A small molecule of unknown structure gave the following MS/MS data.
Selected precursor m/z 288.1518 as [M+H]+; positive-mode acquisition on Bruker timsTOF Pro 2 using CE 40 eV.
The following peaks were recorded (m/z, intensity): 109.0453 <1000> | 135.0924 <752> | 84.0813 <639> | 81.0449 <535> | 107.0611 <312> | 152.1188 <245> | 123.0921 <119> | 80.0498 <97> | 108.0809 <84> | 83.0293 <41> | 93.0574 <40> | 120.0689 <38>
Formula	C16H18FN3O
Smiles	O=C(Cc1ccccc1F)N1CCCCC1c1cn[nH]c1
